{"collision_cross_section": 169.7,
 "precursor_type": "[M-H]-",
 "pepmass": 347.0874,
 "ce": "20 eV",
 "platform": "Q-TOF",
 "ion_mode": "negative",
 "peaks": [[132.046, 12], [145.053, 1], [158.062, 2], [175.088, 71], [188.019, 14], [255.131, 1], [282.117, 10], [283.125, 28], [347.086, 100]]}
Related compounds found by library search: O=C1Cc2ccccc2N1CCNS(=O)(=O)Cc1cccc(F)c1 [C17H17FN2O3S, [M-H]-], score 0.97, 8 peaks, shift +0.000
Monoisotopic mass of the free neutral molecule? 348.0944
Candidate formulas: C17H17FN2O3S (+0.8 ppm), C18H10F2N6 (+3.4 ppm), C22H14F2O2 (-4.3 ppm); 108 CHNOPSFCl formulas within 10 ppm
From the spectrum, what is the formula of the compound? C17H17FN2O3S
Peak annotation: 188.019 C7H7FNO2S-; 175.088 C10H11N2O-; 132.046 C8H6NO-
Propose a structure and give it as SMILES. O=C1Cc2ccccc2N1CCNS(=O)(=O)Cc1ccc(F)cc1
Known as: 1-(4-fluorophenyl)-N-[2-(2-oxo-2,3-dihydro-1H-indol-1-yl)ethyl]methanesulfonamide
